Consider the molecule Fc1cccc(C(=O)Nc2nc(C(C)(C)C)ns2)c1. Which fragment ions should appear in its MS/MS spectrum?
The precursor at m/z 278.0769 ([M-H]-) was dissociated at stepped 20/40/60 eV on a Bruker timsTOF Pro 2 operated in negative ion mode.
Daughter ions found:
                   mz    relative abundance
               75.025                     4
               95.031                     9
              120.026                     8
              163.031                   100
              278.077                    81
CCS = 167.0
